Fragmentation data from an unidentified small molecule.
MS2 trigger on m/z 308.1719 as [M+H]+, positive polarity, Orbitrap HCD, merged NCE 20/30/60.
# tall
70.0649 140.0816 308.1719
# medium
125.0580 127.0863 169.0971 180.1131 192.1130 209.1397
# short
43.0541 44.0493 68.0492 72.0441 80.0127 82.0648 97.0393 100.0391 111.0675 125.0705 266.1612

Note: [M+H]+ assumed; M = 308.1719 - 1.0073 = 307.1646 Da.
Even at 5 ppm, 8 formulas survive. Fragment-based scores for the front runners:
C14H21N5O3 +0.6 ppm, 100%
C11H22FN5O4 -3.1 ppm, 84%
C9H22ClN9O +3.4 ppm, 93%
C12H26N3O4P -4.8 ppm, 92%
m/z 100.0391 cannot arise from C9H22ClN9O, but from C14H21N5O3 it is readily C4H6NO2+.
Since C14H21N5O3 explains more fragment intensity than any rival, it was chosen (+0.6 ppm, RDBE 7).
Top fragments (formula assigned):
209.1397 C10H17N4O+, loss of C4H5NO2
192.1130 C10H14N3O+, loss of C4H8N2O2
180.1131 C9H14N3O+, loss of C5H8N2O2
140.0816 C6H10N3O+, loss of C8H12N2O2
127.0863 C6H11N2O+, loss of C8H11N3O2
125.0580 C5H7N3O+, loss of C9H15N2O2
70.0649 C4H8N+, loss of C10H14N4O3; pyrrolinium (proline/pyrrolidine immonium)
Best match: CC(=O)NCC(=O)N1CCC(Oc2ccc(N(C)C)nn2)C1 [C14H21N5O3]
